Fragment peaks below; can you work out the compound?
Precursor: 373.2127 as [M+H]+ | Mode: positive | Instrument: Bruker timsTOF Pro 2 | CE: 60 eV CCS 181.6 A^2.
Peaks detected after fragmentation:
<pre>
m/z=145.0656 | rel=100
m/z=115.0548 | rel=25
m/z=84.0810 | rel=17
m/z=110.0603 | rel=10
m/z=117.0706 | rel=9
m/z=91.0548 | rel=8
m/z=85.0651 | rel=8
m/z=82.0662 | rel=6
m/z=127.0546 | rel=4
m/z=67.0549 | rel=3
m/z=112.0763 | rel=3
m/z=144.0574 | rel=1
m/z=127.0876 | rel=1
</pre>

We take [M+H]+, so the intact neutral weighs 373.2127 - 1.0073 = 372.2054 Da.
10 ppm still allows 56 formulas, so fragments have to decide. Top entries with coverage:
C14H28N8O2S -0.5 ppm, 95%
C21H28N2O4 +1.4 ppm, 97%
C15H29N6O3P +4.2 ppm, 95%
C19H25FN6O -5.3 ppm, 97%
Rather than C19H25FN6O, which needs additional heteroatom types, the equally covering C21H28N2O4 is selected (+1.4 ppm, RDBE 9).
Main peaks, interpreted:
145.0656 C10H9O+, loss of C11H20N2O3
117.0706 C9H9+, loss of C12H20N2O4
115.0548 C9H7+, loss of C12H22N2O4
110.0603 C6H8NO+, loss of C15H21NO3
91.0548 C7H7+, loss of C14H22N2O4
85.0651 C5H9O+, loss of C16H20N2O3
84.0810 C5H10N+, loss of C16H19NO4; tetrahydropyridinium (piperidine type)
Substructures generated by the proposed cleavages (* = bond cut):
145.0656 *Cc1c(C)oc2ccccc12
110.0603 *C(=O)N1CCC(*)CC1
85.0651 *CC1CCCO1
84.0810 *C1CCN(*)CC1
On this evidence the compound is N-[(2-methyl-1-benzofuran-3-yl)methyl]-4-[(oxolan-2-yl)methoxy]piperidine-1-carboxamide (C21H28N2O4), SMILES Cc1oc2ccccc2c1CNC(=O)N1CCC(OCC2CCCO2)CC1.
